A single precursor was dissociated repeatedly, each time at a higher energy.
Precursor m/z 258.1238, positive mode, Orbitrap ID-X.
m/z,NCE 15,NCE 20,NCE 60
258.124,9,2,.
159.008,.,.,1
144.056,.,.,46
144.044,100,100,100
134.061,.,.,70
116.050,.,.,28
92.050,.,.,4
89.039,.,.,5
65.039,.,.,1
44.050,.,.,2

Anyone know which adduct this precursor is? [M+H]+
Formula: C14H15N3O2
What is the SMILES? O=C1CN(C(=O)c2ccc3cc[nH]c3c2)CCCN1
